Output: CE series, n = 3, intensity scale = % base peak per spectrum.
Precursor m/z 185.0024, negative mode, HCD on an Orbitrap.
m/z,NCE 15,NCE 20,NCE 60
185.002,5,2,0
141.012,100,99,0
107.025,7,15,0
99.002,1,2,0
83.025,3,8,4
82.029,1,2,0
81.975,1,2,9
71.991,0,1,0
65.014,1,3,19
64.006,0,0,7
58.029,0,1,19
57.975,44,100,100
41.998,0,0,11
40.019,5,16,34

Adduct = [M-H]-
Formula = C6H6N2O3S
Smiles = CC(=O)Nc1nc(C(=O)O)cs1
